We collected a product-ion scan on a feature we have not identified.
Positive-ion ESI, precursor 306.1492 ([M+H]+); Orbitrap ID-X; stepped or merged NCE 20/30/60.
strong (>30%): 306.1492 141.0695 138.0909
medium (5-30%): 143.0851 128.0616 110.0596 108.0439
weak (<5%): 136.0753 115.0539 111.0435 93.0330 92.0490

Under [M+H]+, neutral M equals 306.1492 - 1.0073 = 305.1419 Da.
Accurate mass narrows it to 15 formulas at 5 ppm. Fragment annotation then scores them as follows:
C20H19NO2 +1.1 ppm, 100%
C10H17F2N7O2 +2.4 ppm, 99%
C17H20FNO3 -2.6 ppm, 100%
C10H20FN7OS -4.9 ppm, 98%
Equal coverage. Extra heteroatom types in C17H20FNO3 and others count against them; C20H19NO2 stands (+1.1 ppm, RDBE 12).
Main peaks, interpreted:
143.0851 C11H11+, loss of C9H9NO2
141.0695 C11H9+, loss of C9H11NO2
138.0909 C8H12NO+, loss of C12H8O
136.0753 C8H10NO+, loss of C12H10O
128.0616 C10H8+, loss of C10H12NO2
110.0596 C6H8NO+, loss of C14H12O
108.0439 C6H6NO+, loss of C14H14O
Fragment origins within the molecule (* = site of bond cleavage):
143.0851 *Cc1cccc2ccccc12
141.0695 *Cc1cccc2ccccc12
138.0909 *Nc1ccc(OCC)cc1
136.0753 *Nc1ccc(OCC)cc1
Our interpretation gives N-(4-ethoxyphenyl)-2-(1-naphthyl)acetamide (C20H19NO2): CCOc1ccc(NC(=O)Cc2cccc3ccccc23)cc1
